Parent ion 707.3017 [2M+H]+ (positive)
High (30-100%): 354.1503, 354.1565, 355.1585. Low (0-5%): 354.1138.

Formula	C16H18F3N5O
Precursor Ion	C32H37F6N10O2+
Instrument	Bruker timsTOF Pro 2
Collision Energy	20 eV
Ccs	234.4
